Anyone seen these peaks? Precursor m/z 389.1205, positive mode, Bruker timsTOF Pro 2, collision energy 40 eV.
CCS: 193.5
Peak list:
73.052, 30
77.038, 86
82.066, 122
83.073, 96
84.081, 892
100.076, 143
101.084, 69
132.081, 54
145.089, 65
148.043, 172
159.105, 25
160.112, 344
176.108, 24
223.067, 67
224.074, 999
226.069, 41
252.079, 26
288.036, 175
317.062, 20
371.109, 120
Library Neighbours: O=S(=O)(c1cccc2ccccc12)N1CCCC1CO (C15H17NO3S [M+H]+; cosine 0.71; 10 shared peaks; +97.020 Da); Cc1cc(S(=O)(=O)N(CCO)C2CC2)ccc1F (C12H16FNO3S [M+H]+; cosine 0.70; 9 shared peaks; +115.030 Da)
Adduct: [M+H]+
Formula: C16H24N2O5S2
Fragments: 371.109 C16H23N2O4S2+; 288.036 C11H14NO4S2+; 224.074 C11H14NO2S+; 148.043 C5H10NO2S+; 100.076 C5H10NO+; 84.081 C5H10N+; 83.073 C5H9N+; 82.066 C5H8N+
Diagnostic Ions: 84.081 = tetrahydropyridinium (piperidine type); 77.038 = phenyl
Smiles: O=S(=O)(c1ccc(S(=O)(=O)N2CCC(CO)C2)cc1)N1CCCCC1
